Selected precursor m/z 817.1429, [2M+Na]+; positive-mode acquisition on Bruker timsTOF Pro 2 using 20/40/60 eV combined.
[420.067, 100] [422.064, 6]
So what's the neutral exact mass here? 397.0766. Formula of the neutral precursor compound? C16H19N3O5S2. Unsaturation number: 9.
